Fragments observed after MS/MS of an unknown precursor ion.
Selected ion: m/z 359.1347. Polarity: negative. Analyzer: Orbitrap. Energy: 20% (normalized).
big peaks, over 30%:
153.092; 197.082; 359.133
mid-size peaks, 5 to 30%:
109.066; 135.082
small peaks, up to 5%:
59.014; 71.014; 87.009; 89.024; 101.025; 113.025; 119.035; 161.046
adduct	[M-H]-
neutral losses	C6H10O5 (an anhydrohexose) to 197.082
formula	C16H24O9
smiles	OCC1OC(OC2OC=C(C(=O)O)C3CCC(C)C23)C(O)C(O)C1O
reported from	Argylia radiata, Nepeta cataria and 6 more
